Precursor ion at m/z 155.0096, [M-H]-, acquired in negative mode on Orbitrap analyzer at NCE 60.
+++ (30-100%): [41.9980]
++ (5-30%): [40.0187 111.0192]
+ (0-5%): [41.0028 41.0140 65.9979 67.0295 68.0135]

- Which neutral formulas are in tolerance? C3H6F2N2OS (-0.1 ppm), C5H4N2O4 (-1.5 ppm), C5H10ClFS (-4.5 ppm)
- Molecular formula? C5H4N2O4
- Key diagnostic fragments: 41.9980 = cyanate
- What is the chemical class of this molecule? Pyrimidines and pyrimidine derivatives
- NP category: Alkaloids / Pseudoalkaloids
- What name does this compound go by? Orotate
- Can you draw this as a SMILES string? O=C(O)c1cc(=O)[nH]c(=O)[nH]1
- Reported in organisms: Homo sapiens
